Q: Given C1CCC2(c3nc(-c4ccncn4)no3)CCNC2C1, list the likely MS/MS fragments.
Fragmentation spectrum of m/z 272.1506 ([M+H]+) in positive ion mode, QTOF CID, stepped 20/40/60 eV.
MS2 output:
ions = [
    (272.1510, 100.0, "C14H18N5O+"),
    (124.1125, 34.7, "C8H14N+"),
    (95.0859, 10.2, "C7H11+"),
    (79.0542, 6.8, "C6H7+"),
    (122.0970, 6.6, "C8H12N+"),
    (243.1240, 4.9, "C13H15N4O+"),
    (91.0545, 4.1, "C7H7+"),
    (77.0386, 3.9, "C6H5+"),
    (82.0652, 3.9, "C5H8N+"),
    (79.0292, 3.7, "C4H3N2+"),
    (67.0544, 2.8, "C5H7+"),
    (121.0513, 2.5, "C5H5N4+"),
    (96.0836, 2.4),
    (107.0860, 2.4, "C8H11+"),
    (81.0698, 2.4, "C6H9+"),
    (255.1243, 2.3, "C14H15N4O+")
]
Ion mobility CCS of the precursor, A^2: 165.9
